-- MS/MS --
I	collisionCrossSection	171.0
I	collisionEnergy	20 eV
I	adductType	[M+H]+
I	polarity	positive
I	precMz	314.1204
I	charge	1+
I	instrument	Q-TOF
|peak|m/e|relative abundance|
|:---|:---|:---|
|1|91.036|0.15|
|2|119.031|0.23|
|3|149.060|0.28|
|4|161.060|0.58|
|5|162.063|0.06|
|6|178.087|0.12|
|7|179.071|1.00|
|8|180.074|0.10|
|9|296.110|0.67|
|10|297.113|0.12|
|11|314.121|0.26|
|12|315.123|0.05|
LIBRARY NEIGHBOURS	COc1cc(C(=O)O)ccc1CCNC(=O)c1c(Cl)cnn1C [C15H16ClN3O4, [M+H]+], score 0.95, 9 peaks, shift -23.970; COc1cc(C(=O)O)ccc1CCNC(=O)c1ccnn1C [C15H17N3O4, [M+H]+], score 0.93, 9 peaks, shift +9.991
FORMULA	C15H17F2NO4
NEUTRAL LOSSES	H2O (water) to 296.110
NAME	4-{2-[(2,2-difluoro-1-methylcyclopropyl)formamido]ethyl}-3-methoxybenzoic acid
SMILES	COc1cc(C(=O)O)ccc1CCNC(=O)C1(C)CC1(F)F
